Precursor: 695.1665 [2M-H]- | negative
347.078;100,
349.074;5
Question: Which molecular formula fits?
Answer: C16H14F2N4OS
Question: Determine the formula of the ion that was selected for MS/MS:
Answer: C32H27F4N8O2S2-
Question: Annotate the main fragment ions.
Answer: 347.078 C16H13F2N4OS-
Question: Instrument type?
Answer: Bruker timsTOF Pro 2
Question: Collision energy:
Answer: 40 eV
Question: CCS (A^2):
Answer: 249.7
